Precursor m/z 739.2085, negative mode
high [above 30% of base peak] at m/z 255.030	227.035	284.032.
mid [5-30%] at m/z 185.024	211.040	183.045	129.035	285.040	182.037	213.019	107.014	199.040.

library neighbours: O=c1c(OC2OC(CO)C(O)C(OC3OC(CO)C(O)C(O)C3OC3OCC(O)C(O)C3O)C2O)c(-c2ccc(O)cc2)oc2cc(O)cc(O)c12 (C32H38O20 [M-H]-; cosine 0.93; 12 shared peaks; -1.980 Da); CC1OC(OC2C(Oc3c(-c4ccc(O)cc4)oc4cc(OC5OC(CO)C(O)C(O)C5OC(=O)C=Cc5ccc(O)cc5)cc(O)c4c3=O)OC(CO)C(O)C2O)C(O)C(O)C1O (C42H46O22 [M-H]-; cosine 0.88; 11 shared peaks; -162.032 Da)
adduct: [M-H]-
formula: C33H40O19
precursor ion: C33H39O19-
class: Flavonoid glycosides
np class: Shikimates and Phenylpropanoids; Flavonoids; Flavonols
smiles: CC1OC(OCC2OC(Oc3c(-c4ccc(O)cc4)oc4cc(O)cc(O)c4c3=O)C(OC3OC(C)C(O)C(O)C3O)C(O)C2O)C(O)C(O)C1O
name: Clitorin
reported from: Lysimachia nummularia, Lysimachia fortunei, Lysimachia christinae and 11 more
instrument: Orbitrap ID-X, MSn scans merged into one pseudo-MS2
collision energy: stepped or merged NCE 20/40/45/60
